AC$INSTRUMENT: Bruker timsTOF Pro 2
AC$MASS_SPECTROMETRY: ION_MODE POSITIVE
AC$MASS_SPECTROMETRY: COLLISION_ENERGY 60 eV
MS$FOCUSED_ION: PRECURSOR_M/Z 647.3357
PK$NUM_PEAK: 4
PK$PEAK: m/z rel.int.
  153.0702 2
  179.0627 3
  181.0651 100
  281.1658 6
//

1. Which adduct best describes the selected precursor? [2M+H]+
2. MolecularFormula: C19H21N3O2
3. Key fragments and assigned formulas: 281.1658 C18H21N2O+; 181.0651 C13H9O+
4. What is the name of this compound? 4-{[1,1'-biphenyl]-4-carbonyl}-1,4-diazepane-1-carboxamide
5. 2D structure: c1cccc(-c2ccc(C(=O)N3CCCN(C(N)=O)CC3)cc2)c1
